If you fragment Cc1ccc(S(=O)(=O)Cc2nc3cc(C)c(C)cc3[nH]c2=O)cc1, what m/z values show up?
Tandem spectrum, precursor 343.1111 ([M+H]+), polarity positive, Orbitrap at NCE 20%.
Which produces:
343.1118;44(C18H19N2O3S+) 188.0945;100(C11H12N2O+) 187.0867;99(C11H11N2O+) 139.0210;17(C7H7OS+)
